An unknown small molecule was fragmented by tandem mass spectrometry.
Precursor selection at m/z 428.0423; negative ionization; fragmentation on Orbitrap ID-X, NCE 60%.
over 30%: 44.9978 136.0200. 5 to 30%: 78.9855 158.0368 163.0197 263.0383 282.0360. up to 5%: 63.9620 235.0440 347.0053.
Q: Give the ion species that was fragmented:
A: [M+HCOO]-
Q: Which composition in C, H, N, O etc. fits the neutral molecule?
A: C17H12F3NO4S
Q: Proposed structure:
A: CS(=O)(=O)c1ccc(Oc2cc(F)cc(C#N)c2)c2c1C(O)C(F)(F)C2
